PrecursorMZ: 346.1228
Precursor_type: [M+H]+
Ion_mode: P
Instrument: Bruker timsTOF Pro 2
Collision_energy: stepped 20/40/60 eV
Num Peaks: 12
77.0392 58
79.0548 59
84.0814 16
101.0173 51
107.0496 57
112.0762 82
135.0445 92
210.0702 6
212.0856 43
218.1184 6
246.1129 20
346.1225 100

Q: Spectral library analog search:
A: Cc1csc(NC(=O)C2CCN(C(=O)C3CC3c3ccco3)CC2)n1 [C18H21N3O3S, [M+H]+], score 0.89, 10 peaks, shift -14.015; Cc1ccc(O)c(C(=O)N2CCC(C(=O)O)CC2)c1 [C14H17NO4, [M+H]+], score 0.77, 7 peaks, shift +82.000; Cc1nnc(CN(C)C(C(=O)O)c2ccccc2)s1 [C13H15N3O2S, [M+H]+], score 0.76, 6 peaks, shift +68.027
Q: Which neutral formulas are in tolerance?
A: C14H20FN3O4S (-1.0 ppm), C17H19N3O3S (+2.4 ppm), C14H18ClF2N5O (-3.7 ppm); 72 CHNOPSFCl formulas within 10 ppm
Q: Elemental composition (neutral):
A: C17H19N3O3S
Q: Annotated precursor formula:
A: C17H20N3O3S+
Q: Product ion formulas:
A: 135.0445 C8H7O2+, 112.0762 C6H10NO+, 79.0548 C6H7+
Q: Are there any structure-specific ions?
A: 84.0814 = tetrahydropyridinium (piperidine type)
Q: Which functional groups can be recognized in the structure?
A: amide; piperidine; furan; thiazole
Q: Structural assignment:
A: c1ccoc1C1CC1C(=O)N1CCC(C(=O)Nc2nccs2)CC1
